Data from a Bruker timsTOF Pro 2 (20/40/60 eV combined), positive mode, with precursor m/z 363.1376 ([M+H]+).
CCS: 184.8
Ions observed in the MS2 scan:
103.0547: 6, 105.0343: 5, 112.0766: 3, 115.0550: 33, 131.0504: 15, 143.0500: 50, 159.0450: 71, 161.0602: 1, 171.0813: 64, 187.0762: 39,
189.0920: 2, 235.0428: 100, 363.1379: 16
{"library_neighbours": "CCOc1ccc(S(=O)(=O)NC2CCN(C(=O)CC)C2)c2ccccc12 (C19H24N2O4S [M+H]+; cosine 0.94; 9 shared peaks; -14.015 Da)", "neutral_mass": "362.1300", "formula": "C18H22N2O4S", "precursor_ion": "C18H23N2O4S+", "fragments": "235.0428 C12H11O3S+, 171.0813 C12H11O+, 143.0500 C10H7O+, 115.0550 C9H7+", "groups": "lactam, sulfonamide, benzene ring", "smiles": "CCOc1ccc(S(=O)(=O)NC2CCN(C)C(=O)C2)c2ccccc12"}
